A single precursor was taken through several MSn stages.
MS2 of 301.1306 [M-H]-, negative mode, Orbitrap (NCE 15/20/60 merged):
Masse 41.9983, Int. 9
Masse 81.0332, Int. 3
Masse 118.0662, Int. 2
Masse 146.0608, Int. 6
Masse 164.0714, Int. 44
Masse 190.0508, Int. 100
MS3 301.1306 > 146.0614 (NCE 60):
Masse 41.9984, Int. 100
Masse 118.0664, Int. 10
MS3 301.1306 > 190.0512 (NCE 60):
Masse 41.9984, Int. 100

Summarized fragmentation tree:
C15H17N4O3- -(C6H9N3O2)-> C9H8NO-
C15H17N4O3- -(C5H9N3)-> C10H8NO3-
FORMULA: C15H18N4O3
SMILES: C(=O)(Nc1cccc(CCC(=O)O)c1)Nc1ccn(CC)n1
